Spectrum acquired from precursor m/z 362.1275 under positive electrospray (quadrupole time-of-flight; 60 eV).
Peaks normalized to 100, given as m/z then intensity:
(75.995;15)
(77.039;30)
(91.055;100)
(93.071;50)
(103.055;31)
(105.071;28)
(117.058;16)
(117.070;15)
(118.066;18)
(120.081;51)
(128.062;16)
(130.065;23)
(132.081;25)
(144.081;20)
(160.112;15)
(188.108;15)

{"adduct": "[M+H]+", "formula": "C18H20ClN3O3", "rdbe": "10", "groups": "amide, lactam, benzene ring, aryl chloride", "smiles": "Cc1noc(Cl)c1CC(=O)NCc1ccc(CN2CCCC2=O)cc1"}
